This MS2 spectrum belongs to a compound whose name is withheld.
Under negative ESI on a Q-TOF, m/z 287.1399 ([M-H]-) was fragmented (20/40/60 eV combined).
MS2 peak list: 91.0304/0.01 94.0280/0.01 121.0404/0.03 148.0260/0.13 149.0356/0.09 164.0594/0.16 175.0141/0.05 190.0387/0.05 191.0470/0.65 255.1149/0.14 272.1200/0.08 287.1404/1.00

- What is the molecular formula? C16H20N2O3
- Known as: N-(5-acetamido-2-methoxyphenyl)cyclohex-3-ene-1-carboxamide
- Annotation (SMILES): O(C)c1ccc(NC(C)=O)cc1NC(=O)C1CC=CCC1
